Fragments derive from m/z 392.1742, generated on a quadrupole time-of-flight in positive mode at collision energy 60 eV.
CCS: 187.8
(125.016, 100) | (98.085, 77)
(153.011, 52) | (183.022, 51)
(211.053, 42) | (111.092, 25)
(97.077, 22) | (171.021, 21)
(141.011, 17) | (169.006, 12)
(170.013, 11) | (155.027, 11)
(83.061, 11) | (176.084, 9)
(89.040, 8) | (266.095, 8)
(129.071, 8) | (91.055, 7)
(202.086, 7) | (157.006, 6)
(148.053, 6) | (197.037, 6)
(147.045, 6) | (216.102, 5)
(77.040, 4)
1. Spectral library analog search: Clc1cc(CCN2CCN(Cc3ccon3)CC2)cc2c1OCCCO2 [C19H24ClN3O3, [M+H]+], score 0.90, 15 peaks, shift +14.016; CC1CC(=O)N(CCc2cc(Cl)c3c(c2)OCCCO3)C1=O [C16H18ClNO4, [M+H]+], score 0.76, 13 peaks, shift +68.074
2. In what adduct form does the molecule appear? [M+H]+
3. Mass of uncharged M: 391.1663
4. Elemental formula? C20H26ClN3O3
5. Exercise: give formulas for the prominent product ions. 211.053 C11H12ClO2+, 171.021 C8H8ClO2+, 153.011 C8H6ClO+, 141.011 C7H6ClO+, 125.016 C7H6Cl+, 111.092 C6H11N2+, 98.085 C5H10N2+, 97.077 C5H9N2+
6. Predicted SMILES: Cc1cc(CN2CCN(CCc3cc(Cl)c4c(c3)OCCCO4)CC2)no1
